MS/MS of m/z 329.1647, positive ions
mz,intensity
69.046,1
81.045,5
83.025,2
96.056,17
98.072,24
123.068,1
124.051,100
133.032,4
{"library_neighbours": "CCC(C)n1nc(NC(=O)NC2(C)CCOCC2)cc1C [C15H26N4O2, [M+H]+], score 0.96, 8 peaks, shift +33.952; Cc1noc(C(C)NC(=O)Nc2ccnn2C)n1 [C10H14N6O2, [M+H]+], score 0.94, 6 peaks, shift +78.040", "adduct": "[M+H]+", "formula": "C14H24N4O3S", "smiles": "c1(C)cc(NC(=O)NC2(C)CCS(=O)(=O)C2)nn1C(C)CC", "instrument": "Bruker timsTOF Pro 2", "collision_energy": "60 eV", "ccs": "178.3"}
